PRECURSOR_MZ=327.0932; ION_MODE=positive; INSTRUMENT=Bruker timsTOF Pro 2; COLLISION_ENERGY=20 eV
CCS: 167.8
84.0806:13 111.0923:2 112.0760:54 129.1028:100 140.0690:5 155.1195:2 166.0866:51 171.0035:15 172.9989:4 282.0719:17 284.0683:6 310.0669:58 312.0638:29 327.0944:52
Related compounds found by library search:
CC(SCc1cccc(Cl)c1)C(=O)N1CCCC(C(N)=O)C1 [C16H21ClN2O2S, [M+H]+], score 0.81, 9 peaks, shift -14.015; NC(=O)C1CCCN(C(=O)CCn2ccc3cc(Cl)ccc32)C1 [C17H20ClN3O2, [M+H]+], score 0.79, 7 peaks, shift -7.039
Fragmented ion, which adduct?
[M+H]+
Monoisotopic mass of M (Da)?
326.0856
Candidate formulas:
C15H19ClN2O2S (+1.1 ppm), C16H20ClO3P (+6.3 ppm), C11H15ClN8S (+9.3 ppm); 79 CHNOPSFCl formulas within 10 ppm
Formula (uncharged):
C15H19ClN2O2S
Inferred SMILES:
CC(Sc1cccc(Cl)c1)C(=O)N1CCCC(C(N)=O)C1
Record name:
1-{2-[(3-chlorophenyl)sulfanyl]propanoyl}piperidine-3-carboxamide
